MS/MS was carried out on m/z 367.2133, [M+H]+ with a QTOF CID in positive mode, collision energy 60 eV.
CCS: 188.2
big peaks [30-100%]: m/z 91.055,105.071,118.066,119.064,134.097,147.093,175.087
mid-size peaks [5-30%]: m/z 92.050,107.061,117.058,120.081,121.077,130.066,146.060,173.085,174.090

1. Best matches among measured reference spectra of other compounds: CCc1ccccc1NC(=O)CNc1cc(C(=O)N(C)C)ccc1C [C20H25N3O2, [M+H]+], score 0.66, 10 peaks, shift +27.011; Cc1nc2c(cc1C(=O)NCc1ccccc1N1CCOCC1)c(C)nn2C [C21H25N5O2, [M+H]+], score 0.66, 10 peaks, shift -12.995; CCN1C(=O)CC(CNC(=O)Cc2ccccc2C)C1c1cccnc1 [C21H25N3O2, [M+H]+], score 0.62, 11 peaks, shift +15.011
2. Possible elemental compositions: C21H26N4O2 (+1.2 ppm), C13H27F5N4O2 (+1.7 ppm), C18H27FN4O3 (-1.9 ppm), C14H23FN10O (+5.4 ppm); 42 CHNOPSFCl formulas within 10 ppm
3. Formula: C21H26N4O2
4. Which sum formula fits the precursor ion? C21H27N4O2+
5. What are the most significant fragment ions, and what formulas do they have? 175.087 C10H11N2O+, 134.097 C9H12N+, 118.066 C8H8N+
6. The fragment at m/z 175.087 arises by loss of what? C11H16N2O
7. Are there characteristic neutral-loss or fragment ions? 91.055 = benzyl/tropylium
8. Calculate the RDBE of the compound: 11
9. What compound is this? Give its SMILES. Cc1cc(CN(C)C)cc(NC(=O)C2CC(=O)N(C)C2c2cccnc2)c1
